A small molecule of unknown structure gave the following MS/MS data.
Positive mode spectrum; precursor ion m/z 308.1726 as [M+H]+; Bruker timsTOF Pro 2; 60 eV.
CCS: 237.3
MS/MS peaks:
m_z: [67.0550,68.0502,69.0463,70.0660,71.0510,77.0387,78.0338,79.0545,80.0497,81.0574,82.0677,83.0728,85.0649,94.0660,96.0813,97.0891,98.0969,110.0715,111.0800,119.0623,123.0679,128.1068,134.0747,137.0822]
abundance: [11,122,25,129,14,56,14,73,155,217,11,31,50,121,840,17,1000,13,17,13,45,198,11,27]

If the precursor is [M+H]+, then M = 308.1726 - 1.0073 = 307.1653 Da.
Accurate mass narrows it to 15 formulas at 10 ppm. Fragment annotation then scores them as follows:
C14H21N5O3 +2.9 ppm, 99%
C12H23F2N5S +3.6 ppm, 99%
C12H18FN9 -5.2 ppm, 99%
Fragments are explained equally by C14H21N5O3 and C12H18FN9; identified formula C14H21N5O3 (+2.9 ppm, RDBE 7).
With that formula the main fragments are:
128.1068 C7H14NO+, loss of C7H8N4O2
98.0969 C6H12N+, loss of C8H10N4O3
96.0813 C6H10N+, loss of C8H12N4O3
94.0660 C6H8N+, loss of C8H14N4O3
81.0574 C5H7N+, loss of C9H15N4O3
80.0497 C5H6N+, loss of C9H16N4O3
79.0545 C6H7+, loss of C8H15N5O3
70.0660 C4H8N+, loss of C10H14N4O3
68.0502 C4H6N+, loss of C10H16N4O3
ID: COC1CCCCN(CC(=O)N2CCn3ncnc3C2)C1=O  FORMULA: C14H21N5O3
